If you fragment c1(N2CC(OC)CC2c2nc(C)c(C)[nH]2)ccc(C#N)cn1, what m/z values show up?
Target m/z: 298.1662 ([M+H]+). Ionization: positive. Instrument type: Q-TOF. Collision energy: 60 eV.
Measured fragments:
HIGH, >30% at m/z 103.0295 [C6H3N2+],132.0657,144.0561 [C8H6N3+],147.0920 [C9H11N2+].
MID, 5-30% at m/z 76.0187 [C5H2N+],78.0343 [C5H4N+],97.0767 [C5H9N2+],116.0499 [C8H6N+],117.0462 [C7H5N2+],123.0922 [C7H11N2+],131.0608 [C8H7N2+],135.0919 [C8H11N2+],142.0531 [C9H6N2+],143.0600 [C9H7N2+],145.0676,146.0838 [C9H10N2+],156.0563 [C9H6N3+],170.0715 [C10H8N3+].
